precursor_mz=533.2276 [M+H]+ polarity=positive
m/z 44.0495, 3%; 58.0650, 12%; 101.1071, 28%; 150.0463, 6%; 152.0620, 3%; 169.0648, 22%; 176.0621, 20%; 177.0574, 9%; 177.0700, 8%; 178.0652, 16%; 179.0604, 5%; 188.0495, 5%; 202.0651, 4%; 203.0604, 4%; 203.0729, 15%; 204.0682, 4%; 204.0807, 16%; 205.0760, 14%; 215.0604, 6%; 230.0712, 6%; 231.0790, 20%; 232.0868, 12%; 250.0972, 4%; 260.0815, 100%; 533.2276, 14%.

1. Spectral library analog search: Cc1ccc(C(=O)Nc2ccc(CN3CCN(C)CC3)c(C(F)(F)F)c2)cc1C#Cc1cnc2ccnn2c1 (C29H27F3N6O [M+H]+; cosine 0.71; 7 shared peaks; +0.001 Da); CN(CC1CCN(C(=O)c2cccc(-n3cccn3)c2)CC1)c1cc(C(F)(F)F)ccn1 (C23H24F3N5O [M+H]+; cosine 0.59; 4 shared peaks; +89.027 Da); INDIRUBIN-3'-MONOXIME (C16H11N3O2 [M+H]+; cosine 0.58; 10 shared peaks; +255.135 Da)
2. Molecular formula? C29H27F3N6O
3. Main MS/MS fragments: 260.0815 C16H10N3O+; 232.0868 C15H10N3+; 230.0712 C15H8N3+; 101.1071 C5H13N2+; 58.0650 C3H8N+
4. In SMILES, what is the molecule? Cc1ccc(C(=O)Nc2ccc(CN3CCN(C)CC3)c(C(F)(F)F)c2)cc1C#Cc1cnc2[nH]ncc2c1
5. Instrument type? Orbitrap ID-X, MSn scans merged into one pseudo-MS2
6. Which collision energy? merged NCE 15/20/30/40/60
